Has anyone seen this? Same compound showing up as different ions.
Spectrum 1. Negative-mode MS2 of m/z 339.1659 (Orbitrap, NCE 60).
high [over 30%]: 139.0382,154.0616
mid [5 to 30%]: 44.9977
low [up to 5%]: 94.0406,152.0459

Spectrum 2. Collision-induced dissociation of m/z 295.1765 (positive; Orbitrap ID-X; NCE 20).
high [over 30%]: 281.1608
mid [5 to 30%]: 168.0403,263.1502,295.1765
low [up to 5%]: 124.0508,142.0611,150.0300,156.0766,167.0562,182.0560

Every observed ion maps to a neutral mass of 294.1677 from 339.1659 as [M+HCOO]-; 294.1692 from 295.1765 as [M+H]+.
- Predicted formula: C14H22N4O3
- Product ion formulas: from the [M+H]+ precursor, 281.1608 C13H21N4O3+; 263.1502 C13H19N4O2+; 168.0403 C6H6N3O3+; 150.0300 C6H4N3O2+; 142.0611 C5H8N3O2+
- Deduced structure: COC(=O)c1cc(NC(=O)NCC2(C(C)C)CC2)n(C)n1
